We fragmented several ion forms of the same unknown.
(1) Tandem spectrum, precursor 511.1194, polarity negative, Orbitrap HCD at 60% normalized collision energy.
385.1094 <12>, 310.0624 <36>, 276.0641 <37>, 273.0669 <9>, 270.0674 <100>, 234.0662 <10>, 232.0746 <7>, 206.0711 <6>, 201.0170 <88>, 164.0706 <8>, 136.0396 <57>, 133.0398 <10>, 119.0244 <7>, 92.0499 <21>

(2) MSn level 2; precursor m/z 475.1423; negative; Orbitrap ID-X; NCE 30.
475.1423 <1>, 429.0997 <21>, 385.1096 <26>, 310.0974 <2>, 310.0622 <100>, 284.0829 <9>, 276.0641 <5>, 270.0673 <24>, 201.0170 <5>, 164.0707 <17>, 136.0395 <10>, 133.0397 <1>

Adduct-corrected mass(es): 476.1500 from 511.1194 as [M+Cl]-, 476.1496 from 475.1423 as [M-H]-.
Formula	C25H21FN4O5
Fragments	from the [M+Cl]- precursor, 92.0499 C6H6N-
Smiles	CCOC(=O)c1ccccc1NC(=O)Cn1c(=O)n(Cc2ccc(F)cc2)c(=O)c2ncccc21
